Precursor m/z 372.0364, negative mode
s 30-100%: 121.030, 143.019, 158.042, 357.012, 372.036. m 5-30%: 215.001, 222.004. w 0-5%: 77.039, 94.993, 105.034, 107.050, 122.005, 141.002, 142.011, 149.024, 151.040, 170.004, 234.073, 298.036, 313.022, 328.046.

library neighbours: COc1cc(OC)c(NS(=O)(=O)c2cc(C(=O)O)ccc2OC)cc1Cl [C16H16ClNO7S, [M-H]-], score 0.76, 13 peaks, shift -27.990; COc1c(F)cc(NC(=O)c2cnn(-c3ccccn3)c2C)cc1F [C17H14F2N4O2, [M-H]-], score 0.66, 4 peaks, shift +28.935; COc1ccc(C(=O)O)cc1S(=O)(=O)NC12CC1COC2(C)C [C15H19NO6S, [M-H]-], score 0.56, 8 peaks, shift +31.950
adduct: [M-H]-
candidate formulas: C13H13ClF5N3S (-0.6 ppm), C15H13F2NO6S (+1.4 ppm), C9H12ClF3N7O2P (+1.6 ppm), C12H21Cl2N3O2S2 (-4.1 ppm), C14H15NO9S (-8.2 ppm); 158 CHNOPSFCl formulas within 10 ppm
formula: C15H13F2NO6S
neutral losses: CH3 (a methyl radical) to 357.012
smiles: COc1ccc(C(=O)O)cc1S(=O)(=O)Nc1cc(F)c(OC)c(F)c1
instrument: Bruker timsTOF Pro 2
collision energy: stepped 20/40/60 eV
ccs: 177.1
